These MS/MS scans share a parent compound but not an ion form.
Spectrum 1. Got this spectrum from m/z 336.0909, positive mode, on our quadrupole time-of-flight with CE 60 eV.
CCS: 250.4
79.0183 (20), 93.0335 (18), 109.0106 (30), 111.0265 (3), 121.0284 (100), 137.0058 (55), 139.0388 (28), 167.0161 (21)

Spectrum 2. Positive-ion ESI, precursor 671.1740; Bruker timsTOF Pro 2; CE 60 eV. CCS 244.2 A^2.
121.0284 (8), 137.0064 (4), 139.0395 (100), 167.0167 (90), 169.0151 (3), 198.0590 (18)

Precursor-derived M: 335.0836 from 336.0909 as [M+H]+, 335.0834 from 671.1740 as [2M+H]+.
- Neutral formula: C16H17NO5S
- Assigned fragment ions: from the [M+H]+ precursor, 167.0161 C8H7O2S+, 139.0388 C7H7O3+, 137.0058 C7H5OS+, 121.0284 C7H5O2+, 109.0106 C6H5S+
- Structure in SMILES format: C1COCc2cc(C(=O)N(C)Cc3cc(C(=O)O)c(C)o3)sc21
